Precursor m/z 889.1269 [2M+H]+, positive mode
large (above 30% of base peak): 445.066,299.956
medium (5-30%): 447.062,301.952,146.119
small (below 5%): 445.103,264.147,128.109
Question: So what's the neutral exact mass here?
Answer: 444.0580
Question: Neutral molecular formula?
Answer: C18H21ClN2O5S2
Question: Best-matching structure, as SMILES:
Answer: O=C(c1ccc(NS(=O)(=O)c2ccc(Cl)s2)cc1)N1CC(CO)C(CCO)C1
Question: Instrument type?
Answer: Bruker timsTOF Pro 2
Question: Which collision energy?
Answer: 60 eV
Question: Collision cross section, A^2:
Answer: 285.3
